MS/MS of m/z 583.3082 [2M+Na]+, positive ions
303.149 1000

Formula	C15H21FN2O2
Rdbe	6
Instrument	Bruker timsTOF Pro 2
Collision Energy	20 eV
Ccs	246.7
